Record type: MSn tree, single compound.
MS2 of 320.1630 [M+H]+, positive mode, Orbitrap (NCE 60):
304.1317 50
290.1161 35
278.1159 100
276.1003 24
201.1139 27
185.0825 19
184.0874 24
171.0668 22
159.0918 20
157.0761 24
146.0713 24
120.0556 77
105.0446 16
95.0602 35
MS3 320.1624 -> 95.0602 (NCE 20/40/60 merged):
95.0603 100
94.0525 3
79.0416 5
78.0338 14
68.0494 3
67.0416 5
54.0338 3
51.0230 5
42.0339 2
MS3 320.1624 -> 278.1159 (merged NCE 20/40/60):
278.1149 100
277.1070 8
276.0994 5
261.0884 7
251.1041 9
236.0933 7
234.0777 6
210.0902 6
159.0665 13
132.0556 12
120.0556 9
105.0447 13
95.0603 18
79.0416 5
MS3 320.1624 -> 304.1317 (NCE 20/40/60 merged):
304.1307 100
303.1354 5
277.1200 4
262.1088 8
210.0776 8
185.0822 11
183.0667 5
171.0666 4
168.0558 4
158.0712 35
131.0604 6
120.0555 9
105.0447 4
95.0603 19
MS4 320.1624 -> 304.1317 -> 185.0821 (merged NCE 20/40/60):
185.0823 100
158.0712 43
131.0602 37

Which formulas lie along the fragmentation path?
C17H18N7+ -(C12H11N5)-> C5H7N2+
C17H18N7+ -(C3H6)-> C14H12N7+
C17H18N7+ -(CH4)-> C16H14N7+
- Molecular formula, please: C17H17N7
- Structure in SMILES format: Nc1ncc(-c2ccnc(Nc3ccncc3)n2)c(CC2CC2)n1
- Title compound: Pik-iii
